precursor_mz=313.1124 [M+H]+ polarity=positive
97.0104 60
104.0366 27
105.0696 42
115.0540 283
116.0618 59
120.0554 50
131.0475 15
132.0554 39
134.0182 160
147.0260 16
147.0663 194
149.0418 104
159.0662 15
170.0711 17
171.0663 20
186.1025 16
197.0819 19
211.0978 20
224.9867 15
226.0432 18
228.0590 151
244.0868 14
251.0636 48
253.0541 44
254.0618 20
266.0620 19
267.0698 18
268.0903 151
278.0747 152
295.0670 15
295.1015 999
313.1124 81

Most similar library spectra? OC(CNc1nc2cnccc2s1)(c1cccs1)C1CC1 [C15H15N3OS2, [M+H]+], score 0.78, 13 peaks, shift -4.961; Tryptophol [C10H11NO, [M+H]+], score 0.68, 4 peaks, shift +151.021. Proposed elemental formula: C16H16N4OS. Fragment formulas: 295.1015 C16H15N4S+, 278.0747 C16H12N3S+, 149.0418 C9H9S+, 147.0663 C7H7N4+, 134.0182 C8H6S+. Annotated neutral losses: H2O (water) to 295.1015. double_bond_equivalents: 11. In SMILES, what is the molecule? OC(CNc1ncnc2ncccc12)(c1cccs1)C1CC1. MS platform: Orbitrap ID-X, MSn scans merged into one pseudo-MS2. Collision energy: stepped or merged NCE 15/20/40/60.
